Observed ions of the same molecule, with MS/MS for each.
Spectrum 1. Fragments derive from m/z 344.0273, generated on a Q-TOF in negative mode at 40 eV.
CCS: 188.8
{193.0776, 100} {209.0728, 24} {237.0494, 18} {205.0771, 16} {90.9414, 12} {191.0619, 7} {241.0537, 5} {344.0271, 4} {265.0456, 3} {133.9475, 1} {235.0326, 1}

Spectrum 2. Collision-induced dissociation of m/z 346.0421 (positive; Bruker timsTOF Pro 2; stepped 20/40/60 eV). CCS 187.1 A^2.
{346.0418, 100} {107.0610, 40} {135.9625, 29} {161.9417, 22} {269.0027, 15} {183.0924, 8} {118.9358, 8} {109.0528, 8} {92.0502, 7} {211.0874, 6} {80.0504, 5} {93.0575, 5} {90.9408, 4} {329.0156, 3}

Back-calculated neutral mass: 345.0346 from 344.0273 as [M-H]-; 345.0348 from 346.0421 as [M+H]+.
FORMULA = C16H12ClN3O2S
FRAGMENTS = from the [M+H]+ precursor, 269.0027 C10H8ClN3O2S+, 183.0924 C12H11N2+, 161.9417 C4HClNO2S+, 135.9625 C3H3ClNOS+, 107.0610 C6H7N2+
SMILES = O=C(Nc1ccc(Nc2ccccc2)cc1)c1snc(O)c1Cl
NAME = 4-chloro-3-hydroxy-N-[4-(phenylamino)phenyl]-1,2-thiazole-5-carboxamide
